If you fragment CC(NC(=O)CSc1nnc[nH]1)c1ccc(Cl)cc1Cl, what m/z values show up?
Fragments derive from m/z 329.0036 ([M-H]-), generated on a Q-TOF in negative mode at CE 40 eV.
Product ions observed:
Tall, > 30 %: 98.990,99.998
Medium, 5–30 %: 109.052,111.997,114.013,139.993
Short, ≤ 5 %: 70.984,112.981,139.008
CCS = 170.4
